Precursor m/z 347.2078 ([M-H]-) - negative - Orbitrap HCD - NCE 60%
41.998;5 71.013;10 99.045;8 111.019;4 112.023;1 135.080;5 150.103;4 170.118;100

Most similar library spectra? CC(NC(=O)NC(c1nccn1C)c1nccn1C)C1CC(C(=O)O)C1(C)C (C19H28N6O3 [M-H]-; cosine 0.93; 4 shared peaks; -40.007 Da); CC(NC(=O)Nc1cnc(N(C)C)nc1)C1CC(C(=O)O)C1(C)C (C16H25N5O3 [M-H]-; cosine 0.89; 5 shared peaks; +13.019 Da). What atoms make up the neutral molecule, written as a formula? C18H28N4O3. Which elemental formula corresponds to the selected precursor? C18H27N4O3-. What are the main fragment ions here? 170.118 C9H16NO2-; 135.080 C7H9N3-; 99.045 C5H7O2-; 71.013 C3H3O2-; 41.998 CNO-. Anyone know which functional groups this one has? carboxylic acid; urea; pyridine. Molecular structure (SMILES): c1cc(NC(=O)NC(C)C2CC(C(=O)O)C2(C)C)c(N(C)C)nc1C.
